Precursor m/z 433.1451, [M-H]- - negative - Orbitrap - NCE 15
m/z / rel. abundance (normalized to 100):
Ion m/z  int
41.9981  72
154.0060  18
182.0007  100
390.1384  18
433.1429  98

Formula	C21H24ClFN4O3
Fragments	390.1384 C20H22ClFN3O2-, 41.9981 CNO-
Neutral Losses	CHNO (isocyanic acid) to 390.1384
Diagnostic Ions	41.9981 = cyanate
Groups	amide, tertiary amine, urea, benzene ring, piperazine, aryl fluoride, aryl chloride
Smiles	NC(=O)Nc1cc(Cl)ccc1OCC(=O)N1CCN(Cc2ccc(F)cc2)CC1C
